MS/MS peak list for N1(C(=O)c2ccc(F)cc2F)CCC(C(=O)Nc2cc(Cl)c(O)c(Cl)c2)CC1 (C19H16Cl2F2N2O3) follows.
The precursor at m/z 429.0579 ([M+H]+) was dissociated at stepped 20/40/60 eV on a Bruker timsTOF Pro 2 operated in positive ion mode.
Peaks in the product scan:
429.0591 13
252.0837 20
224.0888 24
170.0414 2
141.0152 100
113.0202 10
CCS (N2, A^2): 198.2
